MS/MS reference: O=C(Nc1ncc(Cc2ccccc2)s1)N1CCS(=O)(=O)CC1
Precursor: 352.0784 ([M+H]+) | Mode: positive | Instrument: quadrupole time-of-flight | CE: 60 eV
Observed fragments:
- Dominant [over 30%]: 91.0552 [C7H7+] 217.0438 [C11H9N2OS+]
- Intermediate [5 to 30%]: 85.9705 [C2NOS+] 115.0555 135.0275 138.9973 [C5H3N2OS+] 147.0269
- Minor [up to 5%]: 103.0550 111.0023 [C4H3N2S+] 130.0661 134.0198 162.0388
